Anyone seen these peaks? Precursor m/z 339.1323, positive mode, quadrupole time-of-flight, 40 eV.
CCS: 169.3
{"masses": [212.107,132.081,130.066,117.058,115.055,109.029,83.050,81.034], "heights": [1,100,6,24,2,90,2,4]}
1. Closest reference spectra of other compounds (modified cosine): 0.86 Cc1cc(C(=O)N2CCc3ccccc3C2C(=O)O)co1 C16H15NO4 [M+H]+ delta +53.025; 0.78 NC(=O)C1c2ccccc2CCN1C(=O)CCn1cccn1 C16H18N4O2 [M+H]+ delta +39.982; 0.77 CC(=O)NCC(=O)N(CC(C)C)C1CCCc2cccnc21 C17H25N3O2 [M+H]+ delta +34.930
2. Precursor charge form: [M+H]+
3. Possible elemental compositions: C12H23FN4O2S2 (+1.1 ppm), C17H17F3N2O2 (+2.4 ppm), C14H21ClF6 (+4.2 ppm), C15H25F2O2PS (-9.1 ppm); 71 CHNOPSFCl formulas within 10 ppm
4. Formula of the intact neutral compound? C17H17F3N2O2
5. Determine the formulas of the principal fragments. 132.081 C9H10N+, 130.066 C9H8N+, 117.058 C8H7N+, 109.029 C6H5O2+, 81.034 C5H5O+
6. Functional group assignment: amide, pyridine, furan, trifluoromethyl
7. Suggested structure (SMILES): Cc1cc(C(=O)N(CC(F)(F)F)C2CCCc3cccnc32)co1
